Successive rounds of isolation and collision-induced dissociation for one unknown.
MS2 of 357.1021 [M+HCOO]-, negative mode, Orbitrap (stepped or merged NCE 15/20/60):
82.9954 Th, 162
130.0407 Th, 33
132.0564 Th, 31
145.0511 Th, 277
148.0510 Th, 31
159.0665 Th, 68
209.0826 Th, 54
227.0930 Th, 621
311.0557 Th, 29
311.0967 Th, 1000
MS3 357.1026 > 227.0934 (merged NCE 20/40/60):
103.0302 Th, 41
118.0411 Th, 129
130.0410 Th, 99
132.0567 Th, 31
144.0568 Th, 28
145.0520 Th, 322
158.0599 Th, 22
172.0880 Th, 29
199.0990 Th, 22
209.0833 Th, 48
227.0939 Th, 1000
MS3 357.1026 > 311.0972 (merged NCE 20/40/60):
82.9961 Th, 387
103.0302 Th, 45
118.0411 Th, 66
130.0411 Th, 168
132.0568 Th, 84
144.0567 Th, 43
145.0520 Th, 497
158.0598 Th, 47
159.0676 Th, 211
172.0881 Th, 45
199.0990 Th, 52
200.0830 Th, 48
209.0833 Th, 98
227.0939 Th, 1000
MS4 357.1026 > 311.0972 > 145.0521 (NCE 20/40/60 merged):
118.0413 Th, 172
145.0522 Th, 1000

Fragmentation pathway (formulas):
C17H17N4O3S- -(C5H6O2S)-> C12H11N4O-
C17H17N4O3S- -(CH2O2)-> C16H15N4OS- -(C9H10OS)-> C7H5N4-
Question: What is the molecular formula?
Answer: C16H16N4OS
Question: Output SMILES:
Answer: c1ccnc2ncnc(NCC(O)(c3cccs3)C3CC3)c12
